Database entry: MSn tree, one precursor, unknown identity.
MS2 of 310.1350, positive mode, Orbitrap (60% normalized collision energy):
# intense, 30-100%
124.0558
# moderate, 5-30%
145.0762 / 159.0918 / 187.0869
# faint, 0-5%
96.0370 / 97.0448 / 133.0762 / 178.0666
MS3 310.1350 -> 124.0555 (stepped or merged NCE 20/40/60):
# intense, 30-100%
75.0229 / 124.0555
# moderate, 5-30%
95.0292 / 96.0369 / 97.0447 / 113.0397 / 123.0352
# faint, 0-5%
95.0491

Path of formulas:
C18H17FN3O+ -(C11H10N2O)-> C7H7FN+
Fragmented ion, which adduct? [M+H]+. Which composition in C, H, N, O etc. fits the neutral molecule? C18H16FN3O. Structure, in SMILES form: Cn1c(C2CC(=O)N(c3ccc(F)cc3)C2)nc2ccccc21.
